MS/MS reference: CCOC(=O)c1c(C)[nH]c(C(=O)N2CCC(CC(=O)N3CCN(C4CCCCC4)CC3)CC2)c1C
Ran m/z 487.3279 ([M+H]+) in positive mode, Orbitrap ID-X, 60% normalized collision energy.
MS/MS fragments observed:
|mz|intensity|Annotation|
|---|---|---|
|82.0648|22|C5H8N+|
|83.0488|3|C5H7O+|
|87.0914|17|C4H11N2+|
|126.0911|100|C7H12NO+|
|166.0499|3|C8H8NO3+|
|169.1700|87|C10H21N2+|
|276.2443|3|C17H30N3+|
|294.2552|4|C17H32N3O+|
